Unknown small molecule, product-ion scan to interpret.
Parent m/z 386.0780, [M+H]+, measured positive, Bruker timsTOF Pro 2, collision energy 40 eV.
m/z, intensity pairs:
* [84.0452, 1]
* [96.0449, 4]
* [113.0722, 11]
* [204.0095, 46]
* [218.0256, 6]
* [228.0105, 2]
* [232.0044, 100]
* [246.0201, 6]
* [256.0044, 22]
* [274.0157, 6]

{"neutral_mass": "385.0708", "precursor_ion": "C16H15F3N3O3S+", "fragments": "274.0157 C11H7F3NO2S+; 256.0044 C11H5F3NOS+; 246.0201 C10H7F3NOS+; 232.0044 C9H5F3NOS+; 113.0722 C5H9N2O+; 96.0449 C5H6NO+", "formula": "C16H14F3N3O3S", "rdbe": "10", "groups": "amide; lactam; thioether; benzene ring; trifluoromethyl", "smiles": "Cc1cc(CNC(=O)CC2Sc3ccc(C(F)(F)F)cc3NC2=O)on1"}
